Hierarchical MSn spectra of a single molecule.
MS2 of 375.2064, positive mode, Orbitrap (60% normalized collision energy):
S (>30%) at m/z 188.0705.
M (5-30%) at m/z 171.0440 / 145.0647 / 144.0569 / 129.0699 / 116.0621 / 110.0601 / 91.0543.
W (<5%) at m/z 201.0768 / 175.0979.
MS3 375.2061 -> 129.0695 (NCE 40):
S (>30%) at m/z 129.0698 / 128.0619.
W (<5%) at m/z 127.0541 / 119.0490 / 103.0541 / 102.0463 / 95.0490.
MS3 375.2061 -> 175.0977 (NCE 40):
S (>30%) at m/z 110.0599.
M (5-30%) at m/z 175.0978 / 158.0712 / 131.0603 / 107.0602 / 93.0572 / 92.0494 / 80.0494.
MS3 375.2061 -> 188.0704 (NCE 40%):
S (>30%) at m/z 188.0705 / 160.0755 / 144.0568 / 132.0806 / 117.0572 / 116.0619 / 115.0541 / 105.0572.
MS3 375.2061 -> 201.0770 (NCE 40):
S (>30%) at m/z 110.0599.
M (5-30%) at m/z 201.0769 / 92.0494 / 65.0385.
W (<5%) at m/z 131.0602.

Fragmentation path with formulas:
C24H27N2O2+ -(C14H18N2O2)-> C10H9+
C24H27N2O2+ -(C13H17N)-> C11H10NO2+
C24H27N2O2+ -(C12H16N)-> C12H11NO2+
adduct	[M+H]+
formula	C24H26N2O2
smiles	O=C1CCCc2cc(C(=O)N3CC(c4ccccc4)C4CCCC43)ccc2N1
